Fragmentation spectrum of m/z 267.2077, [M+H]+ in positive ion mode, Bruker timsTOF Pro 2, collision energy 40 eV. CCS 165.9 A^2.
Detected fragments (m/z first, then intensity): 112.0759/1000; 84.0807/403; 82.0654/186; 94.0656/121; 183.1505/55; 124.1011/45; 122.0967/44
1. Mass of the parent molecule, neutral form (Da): 266.1994
2. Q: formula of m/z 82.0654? C5H8N+
3. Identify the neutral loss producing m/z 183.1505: C5H8O
4. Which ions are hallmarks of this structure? 84.0807 = tetrahydropyridinium (piperidine type)
5. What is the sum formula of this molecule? C15H26N2O2
6. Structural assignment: CC(C)(C)C(=O)N1CCC(C(=O)NCC2CC2)CC1
